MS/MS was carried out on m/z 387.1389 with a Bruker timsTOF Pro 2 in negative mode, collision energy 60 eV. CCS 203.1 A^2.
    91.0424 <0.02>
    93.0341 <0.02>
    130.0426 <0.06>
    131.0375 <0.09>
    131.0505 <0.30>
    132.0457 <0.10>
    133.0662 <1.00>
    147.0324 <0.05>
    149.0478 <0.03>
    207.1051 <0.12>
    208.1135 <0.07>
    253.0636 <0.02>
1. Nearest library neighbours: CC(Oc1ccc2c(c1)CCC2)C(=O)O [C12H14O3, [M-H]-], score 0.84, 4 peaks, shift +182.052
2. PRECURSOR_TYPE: [M-H]-
3. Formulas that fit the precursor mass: C19H22FN4O2P (-0.7 ppm), C20H24N2O4S (+1.3 ppm), C15H19F3N6O3 (-2.3 ppm); 126 CHNOPSFCl formulas within 10 ppm
4. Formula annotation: C20H24N2O4S
5. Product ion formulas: 133.0662 C9H9O-, 132.0457 C8H6NO-, 131.0505 C9H7O-
6. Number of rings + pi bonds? 10
7. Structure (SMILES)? CC(C)NS(=O)(=O)c1ccc(NC(=O)COc2ccc3c(c2)CCC3)cc1
